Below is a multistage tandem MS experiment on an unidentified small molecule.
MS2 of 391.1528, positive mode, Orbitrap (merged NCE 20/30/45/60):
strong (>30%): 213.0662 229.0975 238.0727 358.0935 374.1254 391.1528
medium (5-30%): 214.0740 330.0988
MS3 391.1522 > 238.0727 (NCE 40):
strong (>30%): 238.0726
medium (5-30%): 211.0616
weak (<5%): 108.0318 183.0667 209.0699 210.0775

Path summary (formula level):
C20H19N6O3+ -(C8H11NO2)-> C12H8N5O+
Determine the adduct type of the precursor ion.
[M+H]+
Formula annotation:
C20H18N6O3
Which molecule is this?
BAY 61-3606
Translate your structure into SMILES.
COc1ccc(-c2cc3nccn3c(Nc3ncccc3C(N)=O)n2)cc1OC
